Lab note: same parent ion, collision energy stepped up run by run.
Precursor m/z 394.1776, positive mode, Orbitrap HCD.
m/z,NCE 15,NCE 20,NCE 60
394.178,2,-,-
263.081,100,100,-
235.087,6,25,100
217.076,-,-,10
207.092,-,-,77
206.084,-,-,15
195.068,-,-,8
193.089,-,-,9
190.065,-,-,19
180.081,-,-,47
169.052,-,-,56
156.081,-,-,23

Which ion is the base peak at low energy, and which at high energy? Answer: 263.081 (C16H11N2O2+) and 235.087 (C15H11N2O+), respectively.
ADDUCT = [M+H]+
FORMULA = C22H23N3O4
SMILES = CC(C)CC(NC(=O)Cn1nc(-c2cccc3ccccc23)ccc1=O)C(=O)O
